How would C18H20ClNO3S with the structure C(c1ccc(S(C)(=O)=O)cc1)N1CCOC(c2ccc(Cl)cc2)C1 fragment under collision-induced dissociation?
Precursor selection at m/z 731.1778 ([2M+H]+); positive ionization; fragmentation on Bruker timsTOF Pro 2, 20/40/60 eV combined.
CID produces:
+++ (30-100%)	366.0926
++ (5-30%)	107.0494 169.0316
Collision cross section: 252.8
